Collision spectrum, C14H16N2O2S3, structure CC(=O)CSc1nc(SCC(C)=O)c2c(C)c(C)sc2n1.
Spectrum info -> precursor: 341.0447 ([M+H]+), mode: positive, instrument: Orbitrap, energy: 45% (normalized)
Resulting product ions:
          MZ         Int.   assignment
    341.0448         0.11 C14H17N2O2S3+
    299.0346         0.78 C12H15N2OS3+
    266.0545         0.20
    265.0467         0.73
    257.0238         0.10  C10H13N2S3+
    251.0310         0.12 C11H11N2OS2+
    242.0004         0.15   C9H10N2S3+
    240.9925         1.00    C9H9N2S3+
    239.9847         0.16    C9H8N2S3+
    237.0517         0.09
    226.9770         0.09    C8H7N2S3+
    223.0361         0.34  C10H11N2S2+
    222.0283         0.27  C10H10N2S2+
    209.0205         0.21    C9H9N2S2+
    182.0095         0.08
     43.0179         0.09       C2H3O+
